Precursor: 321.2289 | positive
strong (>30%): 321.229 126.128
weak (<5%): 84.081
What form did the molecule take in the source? [M+H]+
Determine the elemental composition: C17H28N4O2
In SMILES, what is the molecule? C1(c2noc(C)n2)CCCN(C(=O)C2CCCCN2C(C)C)C1
Instrument: Bruker timsTOF Pro 2
CE: 20 eV
Collision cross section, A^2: 173.8
